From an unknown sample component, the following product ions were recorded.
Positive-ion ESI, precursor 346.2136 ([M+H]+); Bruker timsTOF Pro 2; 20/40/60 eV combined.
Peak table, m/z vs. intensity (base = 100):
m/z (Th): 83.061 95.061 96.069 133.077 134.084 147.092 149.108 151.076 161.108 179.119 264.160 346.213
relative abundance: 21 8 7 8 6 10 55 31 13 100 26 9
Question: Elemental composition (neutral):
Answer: C19H27N3O3
Question: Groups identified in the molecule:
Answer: methoxy; secondary amine; benzene ring; imidazole
Question: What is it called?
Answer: [(3,5-dimethoxyphenyl)methyl][(1-methyl-1H-imidazol-2-yl)(oxan-4-yl)methyl]amine
Question: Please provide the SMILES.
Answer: C1CC(C(NCc2cc(OC)cc(OC)c2)c2nccn2C)CCO1
